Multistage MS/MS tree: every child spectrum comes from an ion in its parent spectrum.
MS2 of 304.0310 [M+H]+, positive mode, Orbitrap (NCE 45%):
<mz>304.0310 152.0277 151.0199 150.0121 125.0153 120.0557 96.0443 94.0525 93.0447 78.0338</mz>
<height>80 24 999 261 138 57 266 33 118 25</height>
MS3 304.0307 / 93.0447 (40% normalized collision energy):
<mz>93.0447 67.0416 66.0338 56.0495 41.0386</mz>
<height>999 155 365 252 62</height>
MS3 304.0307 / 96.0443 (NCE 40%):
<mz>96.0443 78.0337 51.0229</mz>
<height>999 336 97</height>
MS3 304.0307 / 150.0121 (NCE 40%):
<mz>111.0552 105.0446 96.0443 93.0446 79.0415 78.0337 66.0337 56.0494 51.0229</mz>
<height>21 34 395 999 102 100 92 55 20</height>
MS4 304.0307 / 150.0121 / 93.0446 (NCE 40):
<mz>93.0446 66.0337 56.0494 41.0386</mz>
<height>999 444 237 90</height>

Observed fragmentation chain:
C14H11ClN3OS+, minus C8H7ClO gives C6H4N3S+
{"formula": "C14H10ClN3OS", "smiles": "O=C(CSc1nnc2ccccn12)c1ccc(Cl)cc1"}
